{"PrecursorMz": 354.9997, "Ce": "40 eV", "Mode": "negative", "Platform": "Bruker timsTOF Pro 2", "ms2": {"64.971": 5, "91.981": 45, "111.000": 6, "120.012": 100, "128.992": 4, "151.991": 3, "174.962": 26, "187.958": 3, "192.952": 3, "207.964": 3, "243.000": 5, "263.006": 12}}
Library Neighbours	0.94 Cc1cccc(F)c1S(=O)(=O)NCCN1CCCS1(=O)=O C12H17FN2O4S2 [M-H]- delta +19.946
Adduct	[M-H]-
Formula	C11H14ClFN2O4S2
Smiles	O=S(=O)(NCCN1CCCS1(=O)=O)c1cccc(Cl)c1F
